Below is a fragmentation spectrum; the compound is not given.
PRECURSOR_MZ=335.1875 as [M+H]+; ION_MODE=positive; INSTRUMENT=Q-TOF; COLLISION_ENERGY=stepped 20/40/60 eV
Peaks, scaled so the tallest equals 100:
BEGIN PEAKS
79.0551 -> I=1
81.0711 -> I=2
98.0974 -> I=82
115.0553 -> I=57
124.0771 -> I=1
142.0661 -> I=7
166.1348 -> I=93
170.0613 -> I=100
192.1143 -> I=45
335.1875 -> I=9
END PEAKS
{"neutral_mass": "334.1794", "precursor_ion": "C20H23N4O+", "fragments": "170.0613 C11H8NO+, 166.1348 C9H16N3+, 98.0974 C6H12N+", "formula": "C20H22N4O", "rdbe": "12", "groups": "amide, benzene ring, piperidine, pyrazole", "smiles": "O=C(c1ccc(-c2ccccc2)[nH]1)N1CCC(Cn2cccn2)CC1"}
